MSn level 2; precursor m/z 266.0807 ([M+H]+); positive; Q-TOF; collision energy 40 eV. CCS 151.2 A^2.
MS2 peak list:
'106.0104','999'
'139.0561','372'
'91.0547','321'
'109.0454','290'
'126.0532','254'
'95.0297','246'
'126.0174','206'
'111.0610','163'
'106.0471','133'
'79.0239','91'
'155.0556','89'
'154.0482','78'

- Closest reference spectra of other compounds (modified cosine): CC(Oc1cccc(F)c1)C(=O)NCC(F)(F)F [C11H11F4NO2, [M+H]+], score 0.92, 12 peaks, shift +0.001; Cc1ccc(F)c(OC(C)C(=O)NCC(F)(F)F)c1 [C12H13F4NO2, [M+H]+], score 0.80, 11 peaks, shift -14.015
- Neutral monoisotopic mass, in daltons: 265.0726
- Anyone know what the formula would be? C11H11F4NO2
- Fragment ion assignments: 126.0532 C4H7F3N+; 126.0174 C3H3F3NO+; 111.0610 C7H8F+; 106.0471 C4H6F2N+; 106.0104 C3H2F2NO+; 95.0297 C6H4F+; 91.0547 C7H7+; 79.0239 C2H3F2N+
- Predicted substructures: amide, benzene ring, trifluoromethyl, aryl fluoride
- Assigned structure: CC(Oc1ccccc1F)C(=O)NCC(F)(F)F
